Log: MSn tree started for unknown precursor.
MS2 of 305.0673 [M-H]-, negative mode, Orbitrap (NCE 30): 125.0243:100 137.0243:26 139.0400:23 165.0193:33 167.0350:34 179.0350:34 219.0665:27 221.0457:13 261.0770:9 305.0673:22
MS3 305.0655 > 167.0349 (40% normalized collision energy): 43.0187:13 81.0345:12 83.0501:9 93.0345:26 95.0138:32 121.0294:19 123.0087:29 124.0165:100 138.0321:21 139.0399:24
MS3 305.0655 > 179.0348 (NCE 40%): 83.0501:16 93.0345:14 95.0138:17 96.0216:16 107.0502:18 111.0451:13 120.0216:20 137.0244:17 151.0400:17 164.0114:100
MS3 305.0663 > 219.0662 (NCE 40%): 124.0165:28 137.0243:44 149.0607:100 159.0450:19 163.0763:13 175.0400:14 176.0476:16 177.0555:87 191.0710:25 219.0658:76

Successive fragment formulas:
C15H13O7- -(C7H6O3)-> C8H7O4-
C15H13O7- -(C6H6O3)-> C9H7O4-
C15H13O7- -(C3H2O3)-> C12H11O4-
Formula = C15H14O7
Np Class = Shikimates and Phenylpropanoids; Flavonoids; Flavan-3-ols
Smiles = c1c(C2Oc3cc(O)cc(O)c3CC2O)cc(O)c(O)c1O
Name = (+)-Gallocatechin
